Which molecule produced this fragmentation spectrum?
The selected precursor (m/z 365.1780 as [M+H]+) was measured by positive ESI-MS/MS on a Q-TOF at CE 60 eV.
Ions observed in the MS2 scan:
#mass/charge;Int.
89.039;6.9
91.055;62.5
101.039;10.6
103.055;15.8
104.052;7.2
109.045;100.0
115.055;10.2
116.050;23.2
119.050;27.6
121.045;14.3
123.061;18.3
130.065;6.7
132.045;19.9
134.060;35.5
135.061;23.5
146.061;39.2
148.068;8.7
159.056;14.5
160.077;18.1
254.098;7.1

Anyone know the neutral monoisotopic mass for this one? 364.1699
What's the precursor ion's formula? C21H22FN4O+
Write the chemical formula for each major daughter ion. 146.061 C9H8NO+; 134.060 C8H8NO+; 119.050 C8H7O+; 109.045 C7H6F+; 91.055 C7H7+
Propose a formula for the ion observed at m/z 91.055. C7H7+
Seeing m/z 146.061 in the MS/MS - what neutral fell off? C12H14FN3
Which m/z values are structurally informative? 109.045 = fluorobenzyl; 91.055 = benzyl/tropylium
Give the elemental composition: C21H21FN4O
Sum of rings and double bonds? 13
What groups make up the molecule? amide; benzene ring; pyrrolidine; aryl fluoride
Enter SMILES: CC1CC(c2ccc(F)cc2)CN1C(=O)c1ccccc1Cn1cncn1
